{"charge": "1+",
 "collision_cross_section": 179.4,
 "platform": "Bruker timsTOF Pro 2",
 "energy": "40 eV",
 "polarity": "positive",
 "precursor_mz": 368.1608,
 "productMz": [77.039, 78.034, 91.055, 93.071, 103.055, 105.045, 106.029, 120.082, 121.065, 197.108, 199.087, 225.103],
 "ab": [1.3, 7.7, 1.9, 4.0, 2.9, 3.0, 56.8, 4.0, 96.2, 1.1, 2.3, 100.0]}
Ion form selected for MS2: [M+H]+
Neutral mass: 367.1532
Deduce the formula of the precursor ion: C20H22N3O4+
What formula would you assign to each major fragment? 225.103 C14H13N2O+; 106.029 C6H4NO+; 78.034 C5H4N+
What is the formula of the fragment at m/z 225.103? C14H13N2O+
Precursor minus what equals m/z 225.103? C6H9NO3
Elemental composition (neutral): C20H21N3O4
RDB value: 12
Does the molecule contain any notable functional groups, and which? carboxylic acid; amide; benzene ring; pyridine
SMILES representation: CC(NC(=O)C1(C(=O)O)CCC1)c1ccc(NC(=O)c2ccncc2)cc1
Structure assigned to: 1-({1-[4-(pyridine-4-amido)phenyl]ethyl}carbamoyl)cyclobutane-1-carboxylic acid
